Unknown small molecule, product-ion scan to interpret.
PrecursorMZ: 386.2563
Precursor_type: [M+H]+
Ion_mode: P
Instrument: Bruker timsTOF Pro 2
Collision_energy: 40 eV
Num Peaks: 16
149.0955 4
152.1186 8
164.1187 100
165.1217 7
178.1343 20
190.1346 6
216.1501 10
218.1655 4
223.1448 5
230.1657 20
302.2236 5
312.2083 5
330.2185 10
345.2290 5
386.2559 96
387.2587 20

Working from [M+H]+: M = 386.2563 - 1.0073 = 385.2490 Da.
Within 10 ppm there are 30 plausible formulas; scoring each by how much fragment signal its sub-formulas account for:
C21H31N5O2 +3.2 ppm, 88%
C16H32ClN9 +5.5 ppm, 68%
C16H29F2N9 -6.2 ppm, 75%
C26H31N3 -7.2 ppm, 75%
C19H30F3N5 +9.6 ppm, 75%
The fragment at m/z 223.1448 argues against C26H31N3, since only C21H31N5O2 gives a fit, namely C12H19N2O2+.
Formula C21H31N5O2 matches the most product ion signal (+3.2 ppm, 9 rings plus double bonds).
MS2 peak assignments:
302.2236 C18H28N3O+, loss of C3H4N2O
230.1657 C14H20N3+, loss of C7H12N2O2
223.1448 C12H19N2O2+, loss of C9H13N3
216.1501 C13H18N3+, loss of C8H14N2O2
190.1346 C11H16N3+, loss of C10H16N2O2
178.1343 C10H16N3+, loss of C11H16N2O2
164.1187 C9H14N3+, loss of C12H18N2O2
152.1186 C8H14N3+, loss of C13H18N2O2
149.0955 C10H13O+, loss of C11H19N5O
Here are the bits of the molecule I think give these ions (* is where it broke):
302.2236 *C1CCCOC1C1CCN(c2nccc(C(C)(C)C)n2)CC1
230.1657 *C(*)C1CCN(c2nccc(C(C)(C)C)n2)CC1
216.1501 *C1CCN(c2nccc(C(C)(C)C)n2)CC1
152.1186 *N(*)c1nccc(C(C)(C)C)n1
Final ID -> c1(N2CCC(C3OCCCC3c3nc(C)no3)CC2)nccc(C(C)(C)C)n1 | C21H31N5O2
This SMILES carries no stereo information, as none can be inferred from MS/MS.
